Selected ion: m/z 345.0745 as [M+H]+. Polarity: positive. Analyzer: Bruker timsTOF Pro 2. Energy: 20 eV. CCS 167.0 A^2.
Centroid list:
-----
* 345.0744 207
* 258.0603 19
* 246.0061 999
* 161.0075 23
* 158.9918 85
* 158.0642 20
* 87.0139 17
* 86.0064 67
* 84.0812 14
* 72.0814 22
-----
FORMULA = C14H17FN2O3S2
SMILES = CN(C(=O)C1CSCN1S(=O)(=O)c1ccccc1F)C1CC1
